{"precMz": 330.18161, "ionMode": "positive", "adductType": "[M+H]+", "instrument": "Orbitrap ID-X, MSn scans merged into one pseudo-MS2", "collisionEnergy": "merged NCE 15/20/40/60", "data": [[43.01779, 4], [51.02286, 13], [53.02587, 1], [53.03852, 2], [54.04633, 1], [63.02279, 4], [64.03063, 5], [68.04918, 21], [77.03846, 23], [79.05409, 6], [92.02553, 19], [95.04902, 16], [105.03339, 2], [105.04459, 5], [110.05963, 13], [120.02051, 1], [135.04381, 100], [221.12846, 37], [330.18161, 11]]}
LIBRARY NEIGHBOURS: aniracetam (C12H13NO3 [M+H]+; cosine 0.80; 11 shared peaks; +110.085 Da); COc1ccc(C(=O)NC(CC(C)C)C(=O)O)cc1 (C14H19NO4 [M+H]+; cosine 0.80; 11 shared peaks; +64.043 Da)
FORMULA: C18H23N3O3
DIAGNOSTIC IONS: 135.04381 = methylenedioxybenzyl or methoxybenzoyl, 77.03846 = phenyl
SMILES: COc1ccccc1C(=O)N1CCN(Cc2c(C)noc2C)CC1
